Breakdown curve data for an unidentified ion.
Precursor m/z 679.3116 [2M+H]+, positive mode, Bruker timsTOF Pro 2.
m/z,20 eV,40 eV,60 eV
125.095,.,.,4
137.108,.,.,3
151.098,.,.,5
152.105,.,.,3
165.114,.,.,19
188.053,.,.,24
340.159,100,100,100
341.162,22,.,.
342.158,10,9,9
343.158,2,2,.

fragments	340.159 C18H22N5S+; 188.053 C11H10NS+; 165.114 C8H13N4+
formula	C18H21N5S
smiles	c1ccccc1-c1nc(C)c(CN2CCn3c(CC)nnc3C2)s1
